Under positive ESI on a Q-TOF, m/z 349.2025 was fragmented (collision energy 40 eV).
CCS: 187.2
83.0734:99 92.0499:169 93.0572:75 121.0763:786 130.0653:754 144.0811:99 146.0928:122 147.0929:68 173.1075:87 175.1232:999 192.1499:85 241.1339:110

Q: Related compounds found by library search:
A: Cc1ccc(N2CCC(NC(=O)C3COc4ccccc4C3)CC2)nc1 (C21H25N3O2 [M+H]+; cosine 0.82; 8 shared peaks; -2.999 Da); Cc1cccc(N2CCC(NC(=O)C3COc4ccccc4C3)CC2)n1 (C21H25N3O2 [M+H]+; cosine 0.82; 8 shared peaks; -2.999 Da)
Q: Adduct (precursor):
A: [M+H]+
Q: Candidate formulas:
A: C21H24N4O (+0.6 ppm), C17H29FO6 (+1.2 ppm), C21H29FOS (+8.4 ppm), C13H25FN6O4 (+8.9 ppm); 36 CHNOPSFCl formulas within 10 ppm
Q: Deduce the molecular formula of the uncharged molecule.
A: C21H24N4O
Q: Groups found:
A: amide; tertiary amine; benzene ring; pyridine; indole; piperidine
Q: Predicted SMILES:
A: c1ccc2[nH]cc(CC(=O)NC3CCN(Cc4ccccn4)CC3)c2c1
Q: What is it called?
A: 2-(1H-indol-3-yl)-N-{1-[(pyridin-2-yl)methyl]piperidin-4-yl}acetamide
